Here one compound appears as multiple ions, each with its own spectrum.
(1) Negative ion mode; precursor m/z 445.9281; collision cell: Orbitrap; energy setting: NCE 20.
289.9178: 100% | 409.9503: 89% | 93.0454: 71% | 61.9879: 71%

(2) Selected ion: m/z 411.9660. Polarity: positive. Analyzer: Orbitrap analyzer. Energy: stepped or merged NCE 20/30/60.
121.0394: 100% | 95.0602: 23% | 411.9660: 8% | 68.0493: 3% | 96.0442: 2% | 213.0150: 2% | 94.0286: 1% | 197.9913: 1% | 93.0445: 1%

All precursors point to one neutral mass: 410.9587 from 445.9281 as [M+Cl]-, 410.9587 from 411.9660 as [M+H]+.
Formula: C15H15Br2N3O
Fragments: from the [M+Cl]- precursor, 409.9503 C15H14Br2N3O-, 289.9178 C9H10Br2N-, 93.0454 C5H5N2-
Smiles: C(=O)(Nc1cccnc1)Nc1c(Br)cc(C(C)C)cc1Br
